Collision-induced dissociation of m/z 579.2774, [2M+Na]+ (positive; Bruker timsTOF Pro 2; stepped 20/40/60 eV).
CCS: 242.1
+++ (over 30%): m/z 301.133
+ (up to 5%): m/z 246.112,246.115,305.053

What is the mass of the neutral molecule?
278.1431
Formula:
C15H19FN2O2
Degree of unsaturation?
7
